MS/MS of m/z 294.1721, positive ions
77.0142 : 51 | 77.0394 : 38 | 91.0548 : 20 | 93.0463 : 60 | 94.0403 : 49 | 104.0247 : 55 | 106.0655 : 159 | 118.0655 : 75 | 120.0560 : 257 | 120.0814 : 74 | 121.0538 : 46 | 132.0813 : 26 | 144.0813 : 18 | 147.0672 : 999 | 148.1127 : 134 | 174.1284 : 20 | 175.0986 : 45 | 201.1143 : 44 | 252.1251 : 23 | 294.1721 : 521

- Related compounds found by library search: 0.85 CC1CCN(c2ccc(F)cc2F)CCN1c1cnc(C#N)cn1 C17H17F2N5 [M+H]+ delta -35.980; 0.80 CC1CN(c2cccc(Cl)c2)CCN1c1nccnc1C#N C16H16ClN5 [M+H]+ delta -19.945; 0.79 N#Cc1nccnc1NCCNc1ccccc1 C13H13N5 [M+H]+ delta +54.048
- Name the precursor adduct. [M+H]+
- Composition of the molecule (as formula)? C17H19N5
- Notable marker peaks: 77.0394 = phenyl
- What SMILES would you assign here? CCC1CN(c2ccccc2)CCN1c1cnc(C#N)cn1
- Instrument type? Bruker timsTOF Pro 2
- CE: stepped 20/40/60 eV
- Collision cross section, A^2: 175.9
